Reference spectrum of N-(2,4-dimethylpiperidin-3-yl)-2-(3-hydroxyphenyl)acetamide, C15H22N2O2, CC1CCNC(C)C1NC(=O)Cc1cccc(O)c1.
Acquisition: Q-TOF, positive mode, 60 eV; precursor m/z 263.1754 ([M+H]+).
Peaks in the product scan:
+, <5%: 97.089, 110.097. ++, 5-30%: 82.065, 96.081, 83.074, 79.054, 70.066. +++, >30%: 107.050, 77.039, 112.113.
